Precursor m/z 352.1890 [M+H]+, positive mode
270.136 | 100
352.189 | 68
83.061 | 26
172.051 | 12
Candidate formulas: C15H30NO6P (+1.8 ppm), C18H21N7O (+2.7 ppm), C18H29N3S2 (+4.1 ppm), C19H26FNO4 (-8.2 ppm); 38 CHNOPSFCl formulas within 10 ppm. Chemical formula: C18H21N7O. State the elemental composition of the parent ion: C18H22N7O+. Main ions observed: 270.136 C14H16N5O+, 172.051 C9H6N3O+, 83.061 C4H7N2+. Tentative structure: CN1CCN(C(=O)c2ccc(-c3ncn[nH]3)cc2)CC1c1nccn1C. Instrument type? Bruker timsTOF Pro 2. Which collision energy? 20 eV. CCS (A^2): 186.5.
